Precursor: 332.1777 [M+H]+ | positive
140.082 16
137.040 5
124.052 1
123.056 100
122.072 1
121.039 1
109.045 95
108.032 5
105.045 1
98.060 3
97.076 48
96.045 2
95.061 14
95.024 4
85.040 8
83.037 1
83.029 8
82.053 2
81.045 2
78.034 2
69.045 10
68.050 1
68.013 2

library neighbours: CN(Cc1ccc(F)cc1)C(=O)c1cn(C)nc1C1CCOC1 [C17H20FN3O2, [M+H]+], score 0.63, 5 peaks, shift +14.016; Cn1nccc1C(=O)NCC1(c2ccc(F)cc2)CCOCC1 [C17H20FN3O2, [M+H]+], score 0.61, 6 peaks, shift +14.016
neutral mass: 331.1696
candidate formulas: C18H22FN3O2 (+2.5 ppm), C15H26ClF4N (+4.3 ppm), C11H19F2N9O (+7.1 ppm); 38 CHNOPSFCl formulas within 10 ppm
formula: C18H22FN3O2
precursor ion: C18H23FN3O2+
fragments: 140.082 C6H10N3O+; 137.040 C8H6FO+; 123.056 C6H7N2O+; 109.045 C7H6F+; 97.076 C5H9N2+; 95.061 C5H7N2+; 83.029 C5H4F+
diagnostic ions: 109.045 = fluorobenzyl
smiles: O=C(NC1COc2cccc(F)c21)c1cnn(CC(C)C)c1CC
instrument: Bruker timsTOF Pro 2
collision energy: 60 eV
ccs: 185.7
